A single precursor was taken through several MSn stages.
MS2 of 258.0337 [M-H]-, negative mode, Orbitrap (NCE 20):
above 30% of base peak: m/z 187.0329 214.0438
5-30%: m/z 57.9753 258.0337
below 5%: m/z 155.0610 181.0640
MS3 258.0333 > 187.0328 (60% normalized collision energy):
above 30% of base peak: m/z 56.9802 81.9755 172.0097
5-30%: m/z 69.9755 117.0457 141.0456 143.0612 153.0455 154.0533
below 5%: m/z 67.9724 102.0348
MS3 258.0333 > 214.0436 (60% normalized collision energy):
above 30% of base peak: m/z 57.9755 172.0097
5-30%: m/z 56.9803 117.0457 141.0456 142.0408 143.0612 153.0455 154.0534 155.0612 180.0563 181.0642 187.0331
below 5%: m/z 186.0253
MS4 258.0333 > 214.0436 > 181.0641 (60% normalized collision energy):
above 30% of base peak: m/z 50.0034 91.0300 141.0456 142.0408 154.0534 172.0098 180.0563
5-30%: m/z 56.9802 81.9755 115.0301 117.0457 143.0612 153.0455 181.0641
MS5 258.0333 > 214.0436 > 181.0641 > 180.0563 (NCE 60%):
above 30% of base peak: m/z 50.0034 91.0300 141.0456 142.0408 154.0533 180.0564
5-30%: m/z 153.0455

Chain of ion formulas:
C12H8N3O2S- -(CO2)-> C11H8N3S- -(HS)-> C11H7N3- -(H)-> C11H6N3-
{"formula": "C12H9N3O2S", "smiles": "O=C([O-])C[n+]1c(-c2cscn2)[nH]c2ccccc21"}
